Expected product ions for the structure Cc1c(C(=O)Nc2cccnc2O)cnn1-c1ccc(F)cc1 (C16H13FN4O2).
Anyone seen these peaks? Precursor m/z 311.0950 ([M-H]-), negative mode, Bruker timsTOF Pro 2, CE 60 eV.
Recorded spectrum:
- MAJOR (>30%): 110.0414, 109.0415
- MODERATE (5-30%): 135.0201, 90.0344
- MINOR (<5%): 81.0455, 134.0423, 90.0377, 148.0560
Ion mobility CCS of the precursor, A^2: 175.3
